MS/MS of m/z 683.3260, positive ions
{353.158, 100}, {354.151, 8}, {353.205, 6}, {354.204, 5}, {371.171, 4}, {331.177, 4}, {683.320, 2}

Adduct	[2M+Na]+
Formula	C17H22N4O3
Instrument	Bruker timsTOF Pro 2
Collision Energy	20 eV
Ccs	251.2
